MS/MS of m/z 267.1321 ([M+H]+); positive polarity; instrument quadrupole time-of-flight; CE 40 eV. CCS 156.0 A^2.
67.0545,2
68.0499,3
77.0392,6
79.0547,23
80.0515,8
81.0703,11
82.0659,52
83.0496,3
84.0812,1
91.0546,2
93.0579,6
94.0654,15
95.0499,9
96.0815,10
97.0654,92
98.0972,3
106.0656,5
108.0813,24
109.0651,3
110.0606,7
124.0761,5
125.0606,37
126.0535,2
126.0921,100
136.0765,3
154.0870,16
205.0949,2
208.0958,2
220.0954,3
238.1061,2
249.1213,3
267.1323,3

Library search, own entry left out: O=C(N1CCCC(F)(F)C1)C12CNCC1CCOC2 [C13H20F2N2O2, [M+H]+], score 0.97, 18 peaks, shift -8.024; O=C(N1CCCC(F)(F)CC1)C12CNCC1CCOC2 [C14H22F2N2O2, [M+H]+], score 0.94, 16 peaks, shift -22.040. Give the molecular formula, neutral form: C11H17F3N2O2. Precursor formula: C11H18F3N2O2+. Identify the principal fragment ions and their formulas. 126.0921 C7H12NO+, 125.0606 C7H9O2+, 108.0813 C7H10N+, 97.0654 C6H9O+, 82.0659 C5H8N+. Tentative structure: O=C(NCCC(F)(F)F)C12CNCC1CCOC2.
